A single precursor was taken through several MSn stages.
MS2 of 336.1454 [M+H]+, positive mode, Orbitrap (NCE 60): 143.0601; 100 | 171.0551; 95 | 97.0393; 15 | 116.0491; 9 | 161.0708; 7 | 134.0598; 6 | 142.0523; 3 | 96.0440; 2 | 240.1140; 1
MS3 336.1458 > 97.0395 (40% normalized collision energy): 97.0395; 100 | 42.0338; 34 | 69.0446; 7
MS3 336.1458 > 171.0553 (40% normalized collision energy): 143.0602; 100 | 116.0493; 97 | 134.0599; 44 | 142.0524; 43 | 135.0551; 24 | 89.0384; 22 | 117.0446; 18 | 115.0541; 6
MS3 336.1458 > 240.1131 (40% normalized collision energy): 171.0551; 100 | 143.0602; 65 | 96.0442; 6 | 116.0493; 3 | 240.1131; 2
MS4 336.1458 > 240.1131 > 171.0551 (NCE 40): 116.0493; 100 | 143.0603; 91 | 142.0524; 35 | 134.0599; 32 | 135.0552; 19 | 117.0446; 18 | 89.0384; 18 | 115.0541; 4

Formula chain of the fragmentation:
C18H18N5O2+ -(C14H13N3O)-> C4H5N2O+
C18H18N5O2+ -(C8H11N3O)-> C10H7N2O+
C18H18N5O2+ -(C4H4N2O)-> C14H14N3O+ -(C4H7N)-> C10H7N2O+
Predicted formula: C18H17N5O2. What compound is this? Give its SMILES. O=C(c1cccc(-n2cccn2)c1)N1CCC(Oc2ncccn2)C1.
